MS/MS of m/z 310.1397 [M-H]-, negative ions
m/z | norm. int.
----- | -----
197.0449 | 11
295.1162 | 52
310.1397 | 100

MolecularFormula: C14H21N3O5. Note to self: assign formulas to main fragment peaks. 295.1162 C13H17N3O5-, 197.0449 C9H9O5-. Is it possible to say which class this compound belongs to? Benzene and substituted derivatives / Benzoic acids and derivatives. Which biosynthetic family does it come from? Shikimates and Phenylpropanoids / Phenolic acids (C6-C1) / Simple phenolic acids. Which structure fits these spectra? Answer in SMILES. COc1cc(C(=O)OCCCCN=C(N)N)cc(OC)c1O. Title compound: Leonurine. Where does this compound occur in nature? Leonurus sibiricus. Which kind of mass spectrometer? Orbitrap ID-X. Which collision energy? NCE 20%.
